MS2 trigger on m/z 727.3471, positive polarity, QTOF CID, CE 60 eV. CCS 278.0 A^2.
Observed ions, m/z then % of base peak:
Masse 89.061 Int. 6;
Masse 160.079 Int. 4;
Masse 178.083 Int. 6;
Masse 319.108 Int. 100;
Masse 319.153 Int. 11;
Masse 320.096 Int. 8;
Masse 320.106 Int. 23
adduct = [2M+Na]+
neutral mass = 352.1787
formula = C21H24N2O3
precursor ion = C42H48N4NaO6+
rdbe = 11
groups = ester; amide; benzene ring; pyridine
smiles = Cc1ccc(C(=O)N2CCCc3cc(C(=O)OC(C)(C)C)ccc32)cn1
